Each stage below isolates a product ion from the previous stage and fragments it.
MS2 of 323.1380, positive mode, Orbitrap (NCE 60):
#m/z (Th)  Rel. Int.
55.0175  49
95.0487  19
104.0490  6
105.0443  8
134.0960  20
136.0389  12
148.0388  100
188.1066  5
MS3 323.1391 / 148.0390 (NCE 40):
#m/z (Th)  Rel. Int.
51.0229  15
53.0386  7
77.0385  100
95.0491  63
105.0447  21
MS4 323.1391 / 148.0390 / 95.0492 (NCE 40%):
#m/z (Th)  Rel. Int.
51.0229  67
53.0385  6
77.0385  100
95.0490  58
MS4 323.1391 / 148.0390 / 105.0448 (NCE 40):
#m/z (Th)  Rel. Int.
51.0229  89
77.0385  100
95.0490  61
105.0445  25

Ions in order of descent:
C19H19N2O3+, minus C11H13NO gives C8H6NO2+
Question: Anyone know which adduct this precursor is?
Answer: [M+H]+
Question: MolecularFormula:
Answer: C19H18N2O3
Question: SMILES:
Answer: O=C(CCn1c(=O)oc2ccccc21)N1CCc2ccccc2C1
Question: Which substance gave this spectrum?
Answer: 3-(3-(3,4-dihydroisoquinolin-2(1H)-yl)-3-oxopropyl)benzo[d]oxazol-2(3H)-one
